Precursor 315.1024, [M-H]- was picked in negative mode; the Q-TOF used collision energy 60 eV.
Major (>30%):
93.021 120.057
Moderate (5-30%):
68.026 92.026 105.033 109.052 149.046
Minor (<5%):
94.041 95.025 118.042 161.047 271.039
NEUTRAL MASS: 316.1091
PRECURSOR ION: C16H16ClN4O-
FRAGMENTS: 161.047 C7H5N4O-; 149.046 C6H5N4O-; 120.057 C6H6N3-; 109.052 C4H5N4-; 105.033 C7H5O-; 93.021 C3HN4-; 92.026 C4H2N3-; 68.026 C2H2N3-
FORMULA: C16H17ClN4O
SMILES: O=C(NC1(c2nnc[nH]2)CCC1)C1CC1c1cccc(Cl)c1
